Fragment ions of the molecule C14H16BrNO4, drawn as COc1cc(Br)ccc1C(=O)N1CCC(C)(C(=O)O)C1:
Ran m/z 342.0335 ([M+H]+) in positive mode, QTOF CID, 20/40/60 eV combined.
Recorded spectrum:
```
154.9500=0.15
169.9370=0.17
197.9314=0.03
212.9555=1.00
342.0336=0.17
```
Collision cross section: 168.4
